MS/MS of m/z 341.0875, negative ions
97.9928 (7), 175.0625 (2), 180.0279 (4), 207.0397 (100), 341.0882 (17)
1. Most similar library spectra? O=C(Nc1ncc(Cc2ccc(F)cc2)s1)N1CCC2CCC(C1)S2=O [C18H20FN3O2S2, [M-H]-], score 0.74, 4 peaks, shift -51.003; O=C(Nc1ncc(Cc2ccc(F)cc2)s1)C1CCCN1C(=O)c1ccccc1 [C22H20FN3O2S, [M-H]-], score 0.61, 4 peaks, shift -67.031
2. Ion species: [M-H]-
3. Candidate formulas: C16H17ClF2N2O2 (+0.3 ppm), C17H15FN4OS (-0.8 ppm), C14H16F2N4O2S (-4.2 ppm); 90 CHNOPSFCl formulas within 10 ppm
4. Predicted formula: C17H15FN4OS
5. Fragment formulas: 207.0397 C10H8FN2S-, 97.9928 C3H2N2S-
6. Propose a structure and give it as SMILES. O=C(NCc1ccccn1)Nc1ncc(Cc2cccc(F)c2)s1
7. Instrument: Bruker timsTOF Pro 2
8. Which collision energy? 20 eV
9. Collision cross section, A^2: 213.5
